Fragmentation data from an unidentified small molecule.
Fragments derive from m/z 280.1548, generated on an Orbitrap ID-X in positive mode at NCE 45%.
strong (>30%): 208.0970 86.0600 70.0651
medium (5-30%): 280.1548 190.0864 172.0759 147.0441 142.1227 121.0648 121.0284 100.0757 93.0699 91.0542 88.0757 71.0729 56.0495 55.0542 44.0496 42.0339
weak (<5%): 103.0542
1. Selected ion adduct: [M+H]+
2. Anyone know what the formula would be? C15H21NO4
3. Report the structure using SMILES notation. c1cc(OCCN2CCOCC2CC)cc(C(=O)O)c1
